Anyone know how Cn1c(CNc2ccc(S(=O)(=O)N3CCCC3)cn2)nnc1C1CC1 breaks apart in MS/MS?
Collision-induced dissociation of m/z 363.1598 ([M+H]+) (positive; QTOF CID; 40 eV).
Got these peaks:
[68.0501, 8];[70.0660, 5];[78.0346, 3];[82.0658, 5];[95.0609, 4];[123.0560, 2];[124.0875, 55];[134.0713, 3];[135.0799, 4];[136.0874, 100];[151.0983, 18];[171.0226, 6];[213.1014, 2];[228.1251, 17];[240.0808, 11];[244.1201, 29]
